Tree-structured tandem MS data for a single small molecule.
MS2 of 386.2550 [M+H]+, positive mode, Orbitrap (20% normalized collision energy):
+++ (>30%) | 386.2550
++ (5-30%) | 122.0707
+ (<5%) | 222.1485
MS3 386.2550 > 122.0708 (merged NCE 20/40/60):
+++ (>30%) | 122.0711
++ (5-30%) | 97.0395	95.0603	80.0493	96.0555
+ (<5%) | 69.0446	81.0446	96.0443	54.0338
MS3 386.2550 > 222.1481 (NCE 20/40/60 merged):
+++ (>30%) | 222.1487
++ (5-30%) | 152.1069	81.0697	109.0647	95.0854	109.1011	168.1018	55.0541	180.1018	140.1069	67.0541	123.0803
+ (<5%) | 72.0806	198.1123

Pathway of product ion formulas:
C21H32N5O2+ -(C15H24N2O2)-> C6H8N3+
C21H32N5O2+ -(C8H12N4)-> C13H20NO2+
FORMULA: C21H31N5O2
SMILES: O=C1CC2(CCCC2)CC(=O)N1CCCCN1CCN(c2ncccn2)CC1
NAME: buspirone
